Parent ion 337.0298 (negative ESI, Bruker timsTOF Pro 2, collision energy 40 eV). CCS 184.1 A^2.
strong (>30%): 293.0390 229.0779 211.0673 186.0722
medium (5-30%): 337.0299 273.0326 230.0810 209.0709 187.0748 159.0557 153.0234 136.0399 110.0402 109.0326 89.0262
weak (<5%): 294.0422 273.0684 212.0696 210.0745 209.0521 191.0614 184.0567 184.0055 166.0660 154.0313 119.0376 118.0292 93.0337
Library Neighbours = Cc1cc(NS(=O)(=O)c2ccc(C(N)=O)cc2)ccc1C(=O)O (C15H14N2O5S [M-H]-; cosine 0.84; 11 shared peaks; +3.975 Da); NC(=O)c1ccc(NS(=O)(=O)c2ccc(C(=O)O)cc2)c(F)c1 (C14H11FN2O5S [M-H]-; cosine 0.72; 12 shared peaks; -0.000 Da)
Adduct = [M-H]-
Formula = C14H11FN2O5S
Smiles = NC(=O)c1ccc(S(=O)(=O)Nc2ccc(C(=O)O)c(F)c2)cc1
Name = 4-(4-carbamoylbenzenesulfonamido)-2-fluorobenzoic acid
